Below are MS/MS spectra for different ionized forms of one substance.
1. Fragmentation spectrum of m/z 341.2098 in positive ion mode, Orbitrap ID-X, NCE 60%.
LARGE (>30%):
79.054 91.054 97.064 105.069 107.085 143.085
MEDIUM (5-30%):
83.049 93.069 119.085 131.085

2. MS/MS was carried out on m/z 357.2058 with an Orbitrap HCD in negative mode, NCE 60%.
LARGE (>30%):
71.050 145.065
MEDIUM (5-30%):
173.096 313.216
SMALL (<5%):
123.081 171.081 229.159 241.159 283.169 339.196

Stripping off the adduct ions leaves 358.2131 from 341.2098 as [M+H-H2O]+; 358.2131 from 357.2058 as [M-H]-.
FORMULA	C22H30O4
FRAGMENTS	from the [M+H-H2O]+ precursor, 143.085 C11H11+; 107.085 C8H11+; 105.069 C8H9+; 97.064 C6H9O+; 91.054 C7H7+
SMILES	CC12CCC(=O)C=C1C=CC1C2CCC2(C)C1CCC2(O)CCC(=O)O
NAME	Canrenoic acid
